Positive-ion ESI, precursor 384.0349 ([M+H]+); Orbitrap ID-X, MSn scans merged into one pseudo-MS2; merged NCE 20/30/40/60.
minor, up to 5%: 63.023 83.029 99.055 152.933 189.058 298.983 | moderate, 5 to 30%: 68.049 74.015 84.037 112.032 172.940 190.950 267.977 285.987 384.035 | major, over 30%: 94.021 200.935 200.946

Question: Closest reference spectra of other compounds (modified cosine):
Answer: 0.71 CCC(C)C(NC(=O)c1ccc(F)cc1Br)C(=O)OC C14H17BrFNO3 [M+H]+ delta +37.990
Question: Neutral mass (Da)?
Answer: 383.0281
Question: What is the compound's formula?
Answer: C15H15BrFN3O3
Question: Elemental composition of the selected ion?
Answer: C15H16BrFN3O3+
Question: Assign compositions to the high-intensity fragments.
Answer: 285.987 C11H10BrFNO2+; 267.977 C11H8BrFNO+; 200.935 C7H3BrFO+; 172.940 C6H3BrF+; 94.021 C6H3F+
Question: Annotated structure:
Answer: CCc1nnc(C2CC(O)CN2C(=O)c2cc(F)cc(Br)c2)o1
